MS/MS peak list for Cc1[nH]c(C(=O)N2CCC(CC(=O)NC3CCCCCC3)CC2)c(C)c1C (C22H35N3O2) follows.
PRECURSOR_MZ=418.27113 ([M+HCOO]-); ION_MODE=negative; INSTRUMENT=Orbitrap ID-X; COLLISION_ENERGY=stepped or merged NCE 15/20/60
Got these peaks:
[44.99763,100] [108.08116,2] [151.08682,16] [237.19624,15] [372.26493,46] [418.27046,10]
